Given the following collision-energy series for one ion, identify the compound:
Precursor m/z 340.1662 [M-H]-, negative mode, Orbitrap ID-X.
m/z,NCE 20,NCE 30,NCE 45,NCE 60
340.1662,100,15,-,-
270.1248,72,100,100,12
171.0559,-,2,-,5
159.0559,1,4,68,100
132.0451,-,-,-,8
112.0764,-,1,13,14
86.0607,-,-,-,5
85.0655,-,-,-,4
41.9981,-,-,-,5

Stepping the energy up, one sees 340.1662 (C19H22N3O3-) lose its lead to 159.0559 (C9H7N2O-).
What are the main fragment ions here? 270.1248 C15H16N3O2-; 159.0559 C9H7N2O-; 112.0764 C6H10NO-. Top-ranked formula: C19H23N3O3. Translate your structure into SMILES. CCCC(=O)N1CCCC(C(=O)Nc2cccc3c(=O)[nH]ccc23)C1.
